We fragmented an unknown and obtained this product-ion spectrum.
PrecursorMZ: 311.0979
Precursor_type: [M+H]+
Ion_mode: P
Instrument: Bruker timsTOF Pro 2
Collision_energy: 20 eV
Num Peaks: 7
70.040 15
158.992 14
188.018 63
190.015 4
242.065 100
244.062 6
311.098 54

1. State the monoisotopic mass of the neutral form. 310.0900
2. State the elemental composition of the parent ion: C13H16FN4O2S+
3. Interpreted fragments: 242.065 C11H13FNO2S+; 188.018 C7H7FNO2S+; 70.040 C2H4N3+
4. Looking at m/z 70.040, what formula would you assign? C2H4N3+
5. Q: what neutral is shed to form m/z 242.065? C2H3N3
6. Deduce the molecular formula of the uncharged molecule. C13H15FN4O2S
7. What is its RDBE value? 8
8. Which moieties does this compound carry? sulfonamide; benzene ring; piperidine; aryl fluoride
9. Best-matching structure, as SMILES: O=S(=O)(c1ccc(F)cc1)N1CCC(n2cncn2)CC1
